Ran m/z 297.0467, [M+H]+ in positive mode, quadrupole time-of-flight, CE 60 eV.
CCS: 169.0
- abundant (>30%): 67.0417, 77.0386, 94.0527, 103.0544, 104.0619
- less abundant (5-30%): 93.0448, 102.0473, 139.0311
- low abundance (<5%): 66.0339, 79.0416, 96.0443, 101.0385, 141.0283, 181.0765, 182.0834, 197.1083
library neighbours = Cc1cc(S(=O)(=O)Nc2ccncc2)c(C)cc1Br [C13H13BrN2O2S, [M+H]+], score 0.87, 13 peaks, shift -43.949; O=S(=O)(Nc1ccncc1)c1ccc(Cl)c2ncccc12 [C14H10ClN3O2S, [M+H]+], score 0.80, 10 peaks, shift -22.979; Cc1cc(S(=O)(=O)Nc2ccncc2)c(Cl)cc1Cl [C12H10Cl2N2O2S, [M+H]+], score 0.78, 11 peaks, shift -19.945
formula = C13H13ClN2O2S
fragments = 104.0619 C8H8+; 103.0544 C8H7+; 94.0527 C5H6N2+; 93.0448 C5H5N2+; 77.0386 C6H5+
smiles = Cc1cc(S(=O)(=O)Nc2ccncc2)c(C)cc1Cl
